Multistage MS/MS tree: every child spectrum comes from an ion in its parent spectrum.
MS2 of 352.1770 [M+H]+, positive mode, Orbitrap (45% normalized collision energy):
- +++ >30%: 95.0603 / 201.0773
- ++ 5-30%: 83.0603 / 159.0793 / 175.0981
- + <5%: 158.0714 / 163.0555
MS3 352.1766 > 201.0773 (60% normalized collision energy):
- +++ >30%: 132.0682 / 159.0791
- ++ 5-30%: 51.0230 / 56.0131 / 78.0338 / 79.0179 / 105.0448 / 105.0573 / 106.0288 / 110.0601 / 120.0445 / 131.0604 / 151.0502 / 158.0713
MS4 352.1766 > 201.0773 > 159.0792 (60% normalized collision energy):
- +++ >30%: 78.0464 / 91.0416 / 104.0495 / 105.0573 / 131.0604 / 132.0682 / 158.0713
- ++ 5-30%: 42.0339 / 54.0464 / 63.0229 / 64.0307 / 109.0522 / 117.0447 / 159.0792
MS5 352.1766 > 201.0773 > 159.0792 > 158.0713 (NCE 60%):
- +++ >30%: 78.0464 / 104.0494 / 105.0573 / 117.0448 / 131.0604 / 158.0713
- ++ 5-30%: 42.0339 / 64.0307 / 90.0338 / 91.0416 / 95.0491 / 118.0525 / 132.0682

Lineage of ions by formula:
C19H22N5O2+ -(C9H13NO)-> C10H9N4O+ -(CNO)-> C9H9N3+ -(H)-> C9H8N3+
{"formula": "C19H21N5O2", "smiles": "COc1cccc(CCNC(=O)NCc2ccc(-n3ccnc3)nc2)c1"}
